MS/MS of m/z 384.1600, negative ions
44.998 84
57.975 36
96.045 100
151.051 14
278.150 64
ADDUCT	[M+HCOO]-
FORMULA	C16H25N3O3S
FRAGMENTS	278.150 C14H20N3O3-, 151.051 C7H7N2O2-, 96.045 C5H6NO-
SMILES	Cc1noc(C)c1C(=O)NCC1(N2CCSCC2)CCOCC1
INSTRUMENT	Orbitrap ID-X
COLLISION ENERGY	NCE 60
